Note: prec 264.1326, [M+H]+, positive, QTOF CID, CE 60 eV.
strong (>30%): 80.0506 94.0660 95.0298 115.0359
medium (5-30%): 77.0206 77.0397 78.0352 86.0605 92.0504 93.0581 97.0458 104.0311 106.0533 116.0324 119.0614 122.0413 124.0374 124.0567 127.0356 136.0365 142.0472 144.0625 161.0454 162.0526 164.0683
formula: C11H16F3N3O
smiles: NC1(C(=O)NCC23CNCC2(C(F)(F)F)C3)CC1
